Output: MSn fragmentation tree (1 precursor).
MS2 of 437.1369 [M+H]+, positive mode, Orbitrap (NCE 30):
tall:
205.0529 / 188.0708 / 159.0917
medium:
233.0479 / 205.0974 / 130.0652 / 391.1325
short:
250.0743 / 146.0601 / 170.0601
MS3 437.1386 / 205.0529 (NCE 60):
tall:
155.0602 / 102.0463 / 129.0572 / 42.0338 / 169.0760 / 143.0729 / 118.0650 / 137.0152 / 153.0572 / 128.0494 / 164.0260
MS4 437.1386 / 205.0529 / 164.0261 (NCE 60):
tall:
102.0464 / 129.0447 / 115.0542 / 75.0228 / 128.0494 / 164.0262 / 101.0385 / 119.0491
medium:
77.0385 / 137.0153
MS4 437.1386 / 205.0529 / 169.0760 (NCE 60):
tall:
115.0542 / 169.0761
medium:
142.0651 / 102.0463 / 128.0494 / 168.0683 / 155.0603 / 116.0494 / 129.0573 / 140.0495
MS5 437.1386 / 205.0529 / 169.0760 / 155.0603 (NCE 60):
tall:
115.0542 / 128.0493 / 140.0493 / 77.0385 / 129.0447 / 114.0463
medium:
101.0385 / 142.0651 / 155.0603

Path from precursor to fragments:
C23H22ClN4O3+, minus C12H12N2O3 gives C11H10ClN2+, minus C2H3N gives C9H7ClN+
C23H22ClN4O3+, minus C12H12N2O3 gives C11H10ClN2+, minus ClH gives C11H9N2+, minus CH2 gives C10H7N2+
FORMULA	C23H21ClN4O3
SMILES	Cc1[nH]nc(-c2ccc(Cl)cc2)c1CC(=O)NC(Cc1c[nH]c2ccccc12)C(=O)O
